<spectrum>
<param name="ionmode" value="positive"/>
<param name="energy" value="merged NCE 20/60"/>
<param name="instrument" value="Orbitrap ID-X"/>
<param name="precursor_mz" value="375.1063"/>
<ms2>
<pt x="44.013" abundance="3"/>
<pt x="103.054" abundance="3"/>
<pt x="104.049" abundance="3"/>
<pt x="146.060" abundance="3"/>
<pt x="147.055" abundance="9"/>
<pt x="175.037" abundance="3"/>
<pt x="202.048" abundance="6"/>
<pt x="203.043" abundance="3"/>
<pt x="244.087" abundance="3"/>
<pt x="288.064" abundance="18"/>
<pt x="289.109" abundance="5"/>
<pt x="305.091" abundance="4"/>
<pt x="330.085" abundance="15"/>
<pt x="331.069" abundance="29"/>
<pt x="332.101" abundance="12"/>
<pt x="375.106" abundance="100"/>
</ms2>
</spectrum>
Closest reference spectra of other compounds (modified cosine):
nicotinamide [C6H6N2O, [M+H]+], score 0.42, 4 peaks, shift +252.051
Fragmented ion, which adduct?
[M+H]+
Which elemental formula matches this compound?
C18H13F3N4O2
Peak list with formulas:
332.101 C17H13F3N3O+; 330.085 C17H11F3N3O+; 244.087 C16H10N3+
Any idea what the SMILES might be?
c1cc(C(N)=O)cc(-c2cc(Nc3ccc(OC(F)(F)F)cc3)ncn2)c1
So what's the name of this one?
GNF-2
